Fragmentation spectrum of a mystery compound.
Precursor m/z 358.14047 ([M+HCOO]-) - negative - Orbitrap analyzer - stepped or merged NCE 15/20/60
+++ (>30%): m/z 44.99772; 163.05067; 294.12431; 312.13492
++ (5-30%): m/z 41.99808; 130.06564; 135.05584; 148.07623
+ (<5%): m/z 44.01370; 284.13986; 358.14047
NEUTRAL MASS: 313.1426
PRECURSOR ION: C18H20N3O5-
FRAGMENTS: 312.13492 C17H18N3O3-; 294.12431 C17H16N3O2-; 163.05067 C8H7N2O2-; 148.07623 C9H10NO-; 135.05584 C7H7N2O-; 130.06564 C9H8N-; 41.99808 CNO-
NEUTRAL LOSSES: CH2O2 (formic acid from the adduct) to 312.13492
DIAGNOSTIC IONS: 41.99808 = cyanate
FORMULA: C17H19N3O3
RDBE: 10
GROUPS: alcohol; methoxy; urea; benzene ring; pyridine
SMILES: COc1cc(CNC(=O)NC2c3ccccc3CC2O)ccn1
